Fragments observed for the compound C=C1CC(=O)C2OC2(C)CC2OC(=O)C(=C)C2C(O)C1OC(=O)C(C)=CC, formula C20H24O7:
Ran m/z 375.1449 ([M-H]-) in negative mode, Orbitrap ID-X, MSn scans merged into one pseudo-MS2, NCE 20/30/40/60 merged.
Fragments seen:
BEGIN PEAKS
(99.045 1.00) (C5H7O2-)
(151.076 0.02)
(163.076 0.07)
(171.081 0.04) (C12H11O-)
(185.097 0.03) (C13H13O-)
(195.081 0.09) (C14H11O-)
(198.068 0.03)
(213.091 0.17) (C14H13O2-)
END PEAKS
